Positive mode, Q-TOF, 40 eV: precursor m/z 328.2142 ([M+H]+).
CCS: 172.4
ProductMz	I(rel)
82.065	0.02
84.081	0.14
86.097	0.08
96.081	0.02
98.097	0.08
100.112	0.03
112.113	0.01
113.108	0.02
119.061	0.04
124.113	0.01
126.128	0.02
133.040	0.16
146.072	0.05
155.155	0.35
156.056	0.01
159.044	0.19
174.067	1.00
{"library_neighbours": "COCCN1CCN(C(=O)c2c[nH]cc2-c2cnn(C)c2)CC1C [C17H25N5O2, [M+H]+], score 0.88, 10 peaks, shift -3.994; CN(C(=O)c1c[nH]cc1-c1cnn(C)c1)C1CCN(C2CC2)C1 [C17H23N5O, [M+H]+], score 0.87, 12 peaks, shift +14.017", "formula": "C18H25N5O", "smiles": "CC1CN(C(=O)c2c[nH]cc2-c2cnn(C)c2)CCN(C2CC2)C1", "name": "1-cyclopropyl-6-methyl-4-[4-(1-methyl-1H-pyrazol-4-yl)-1H-pyrrole-3-carbonyl]-1,4-diazepane"}
